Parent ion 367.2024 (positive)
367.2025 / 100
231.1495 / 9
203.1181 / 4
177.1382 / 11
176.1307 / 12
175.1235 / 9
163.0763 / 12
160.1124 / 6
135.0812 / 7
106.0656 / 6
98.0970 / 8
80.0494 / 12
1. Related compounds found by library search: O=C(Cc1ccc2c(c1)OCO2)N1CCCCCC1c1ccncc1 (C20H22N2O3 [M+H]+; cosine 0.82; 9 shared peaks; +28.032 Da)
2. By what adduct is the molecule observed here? [M+H]+
3. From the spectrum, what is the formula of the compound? C22H26N2O3
4. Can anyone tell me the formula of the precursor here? C22H27N2O3+
5. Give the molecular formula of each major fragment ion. 231.1495 C14H19N2O+; 177.1382 C11H17N2+; 176.1307 C11H16N2+; 175.1235 C11H15N2+; 163.0763 C10H11O2+; 135.0812 C9H11O+; 98.0970 C6H12N+; 80.0494 C5H6N+
6. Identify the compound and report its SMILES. COc1ccc2c(c1)CC(C(=O)N1CCCCCC1c1ccncc1)CO2
7. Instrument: Bruker timsTOF Pro 2
8. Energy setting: 20/40/60 eV combined
9. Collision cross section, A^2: 181.8
